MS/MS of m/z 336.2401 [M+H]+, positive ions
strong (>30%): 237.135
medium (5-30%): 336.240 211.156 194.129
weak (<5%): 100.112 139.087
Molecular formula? C17H29N5O2
Deduced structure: O=C(NC1CCCCC1)NC1CCN(CC(=O)NCCC#N)CC1
Instrument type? Bruker timsTOF Pro 2
CE: 20 eV
Collision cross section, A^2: 187.9
